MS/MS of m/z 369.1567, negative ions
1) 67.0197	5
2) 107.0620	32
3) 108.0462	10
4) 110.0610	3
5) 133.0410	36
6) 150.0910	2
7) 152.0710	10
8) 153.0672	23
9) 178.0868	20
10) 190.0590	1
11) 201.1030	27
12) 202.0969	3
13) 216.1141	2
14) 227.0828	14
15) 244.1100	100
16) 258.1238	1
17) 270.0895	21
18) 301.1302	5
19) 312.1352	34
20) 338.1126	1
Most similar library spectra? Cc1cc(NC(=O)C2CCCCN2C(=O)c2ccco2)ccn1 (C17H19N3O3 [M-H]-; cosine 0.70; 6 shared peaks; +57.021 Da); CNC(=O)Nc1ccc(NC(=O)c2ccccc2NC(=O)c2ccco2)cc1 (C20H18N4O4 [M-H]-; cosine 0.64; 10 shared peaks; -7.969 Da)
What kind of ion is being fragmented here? [M-H]-
Which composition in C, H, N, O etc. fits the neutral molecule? C19H22N4O4
Fragment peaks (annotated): 312.1352 C17H18N3O3-, 270.0895 C14H12N3O3-, 244.1100 C13H14N3O2-, 201.1030 C12H13N2O-, 178.0868 C10H12NO2-, 153.0672 C7H9N2O2-, 133.0410 C7H5N2O-, 107.0620 C6H7N2-
Structure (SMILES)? CNC(=O)Nc1cccc(NC(=O)C2CCCCN2C(=O)c2ccco2)c1
MS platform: Bruker timsTOF Pro 2
Which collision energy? 40 eV
CCS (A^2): 193.0
